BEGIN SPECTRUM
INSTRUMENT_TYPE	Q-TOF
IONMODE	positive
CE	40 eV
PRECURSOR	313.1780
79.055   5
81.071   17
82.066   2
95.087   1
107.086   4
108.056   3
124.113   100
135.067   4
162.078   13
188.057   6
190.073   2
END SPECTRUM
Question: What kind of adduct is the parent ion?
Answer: [M+H]+
Question: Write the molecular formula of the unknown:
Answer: C16H20N6O
Question: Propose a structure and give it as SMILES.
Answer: C12CCCCC1CC(C(=O)Nc1cnn(-c3ncccn3)c1)N2
